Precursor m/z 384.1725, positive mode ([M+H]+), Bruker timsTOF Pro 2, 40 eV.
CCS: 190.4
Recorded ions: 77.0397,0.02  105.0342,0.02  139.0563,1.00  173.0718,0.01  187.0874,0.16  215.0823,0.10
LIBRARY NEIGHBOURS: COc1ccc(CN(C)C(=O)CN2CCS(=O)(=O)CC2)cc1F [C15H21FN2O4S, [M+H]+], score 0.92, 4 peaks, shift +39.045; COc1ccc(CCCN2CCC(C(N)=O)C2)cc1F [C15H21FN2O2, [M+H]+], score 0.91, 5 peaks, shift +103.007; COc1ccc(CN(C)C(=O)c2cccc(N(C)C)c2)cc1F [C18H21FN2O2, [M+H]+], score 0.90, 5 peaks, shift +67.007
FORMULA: C21H22FN3O3
FRAGMENTS: 139.0563 C8H8FO+
NAME: N-[(3-fluoro-4-methoxyphenyl)methyl]-N-methyl-4-(4-oxo-3,4-dihydroquinazolin-2-yl)butanamide
SMILES: COc1ccc(CN(C)C(=O)CCCc2nc3ccccc3c(=O)[nH]2)cc1F
